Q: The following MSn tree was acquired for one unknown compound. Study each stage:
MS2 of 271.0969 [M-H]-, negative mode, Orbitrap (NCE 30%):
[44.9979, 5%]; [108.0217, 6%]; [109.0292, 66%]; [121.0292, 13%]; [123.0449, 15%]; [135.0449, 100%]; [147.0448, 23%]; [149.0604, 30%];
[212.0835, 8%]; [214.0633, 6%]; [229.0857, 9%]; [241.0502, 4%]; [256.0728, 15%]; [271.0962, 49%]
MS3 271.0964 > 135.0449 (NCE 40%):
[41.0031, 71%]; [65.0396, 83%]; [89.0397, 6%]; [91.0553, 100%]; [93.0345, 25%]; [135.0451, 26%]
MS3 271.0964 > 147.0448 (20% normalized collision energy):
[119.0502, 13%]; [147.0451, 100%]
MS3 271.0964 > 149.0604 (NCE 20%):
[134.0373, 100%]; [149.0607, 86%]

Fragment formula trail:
C16H15O4- -(C8H8O2)-> C8H7O2-
C16H15O4- -(C7H8O2)-> C9H7O2-
C16H15O4- -(C7H6O2)-> C9H9O2-
State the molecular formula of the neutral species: C16H16O4. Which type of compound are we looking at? Isoflavonoids / O-methylated isoflavonoids. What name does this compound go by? (-)-Vestitol. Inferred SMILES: COc1ccc(C2COc3cc(O)ccc3C2)c(O)c1.
